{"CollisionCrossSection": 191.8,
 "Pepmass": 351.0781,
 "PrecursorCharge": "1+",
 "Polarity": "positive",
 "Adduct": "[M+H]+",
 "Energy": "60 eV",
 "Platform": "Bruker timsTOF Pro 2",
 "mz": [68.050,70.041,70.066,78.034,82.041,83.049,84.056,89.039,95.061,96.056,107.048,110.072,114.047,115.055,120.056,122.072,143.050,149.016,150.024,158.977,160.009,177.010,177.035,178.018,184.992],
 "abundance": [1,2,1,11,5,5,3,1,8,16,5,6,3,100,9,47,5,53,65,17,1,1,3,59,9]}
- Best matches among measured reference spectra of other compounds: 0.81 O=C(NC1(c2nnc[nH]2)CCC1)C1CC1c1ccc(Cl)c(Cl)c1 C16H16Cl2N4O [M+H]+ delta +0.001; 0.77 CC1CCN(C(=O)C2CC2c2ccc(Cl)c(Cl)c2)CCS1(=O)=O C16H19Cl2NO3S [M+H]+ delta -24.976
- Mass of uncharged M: 350.0701
- Predicted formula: C16H16Cl2N4O
- Assign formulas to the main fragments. 158.977 C7H5Cl2+; 150.024 C9H7Cl+; 149.016 C9H6Cl+; 122.072 C6H8N3+; 120.056 C6H6N3+; 115.055 C9H7+; 96.056 C4H6N3+; 78.034 C5H4N+
- Translate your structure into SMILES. O=C(NC1CCc2ncnn2C1)C1CC1c1cc(Cl)cc(Cl)c1
